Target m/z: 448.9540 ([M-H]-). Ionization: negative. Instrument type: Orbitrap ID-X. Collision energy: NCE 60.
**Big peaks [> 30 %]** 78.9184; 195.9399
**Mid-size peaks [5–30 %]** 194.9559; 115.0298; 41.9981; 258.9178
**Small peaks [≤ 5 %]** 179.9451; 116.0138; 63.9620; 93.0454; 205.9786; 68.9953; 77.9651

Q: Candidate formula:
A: C14H10BrF3N4O3S
Q: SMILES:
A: N#Cc1cc(Br)cc(S(=O)(=O)NC(=O)Cc2ccn(CC(F)(F)F)n2)c1
